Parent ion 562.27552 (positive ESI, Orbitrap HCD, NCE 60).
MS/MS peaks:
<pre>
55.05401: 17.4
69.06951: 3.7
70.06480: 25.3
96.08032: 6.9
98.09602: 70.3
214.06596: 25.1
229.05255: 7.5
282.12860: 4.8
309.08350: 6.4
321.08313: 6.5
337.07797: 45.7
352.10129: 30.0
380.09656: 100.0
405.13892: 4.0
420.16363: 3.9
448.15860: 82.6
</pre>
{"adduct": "[M+H]+", "neutral_mass": "561.2675", "formula": "C27H34F3N7O3", "fragments": "448.15860 C21H21F3N5O3+, 380.09656 C16H13F3N5O3+, 98.09602 C6H12N+", "groups": "amide, lactam, methoxy, tertiary amine, aniline nitrogen, benzene ring, piperidine", "smiles": "COc1cc(C(=O)NC2CCN(C)CC2)c(F)cc1Nc1ncc2c(n1)N(C1CCCC1)CC(F)(F)C(=O)N2C"}
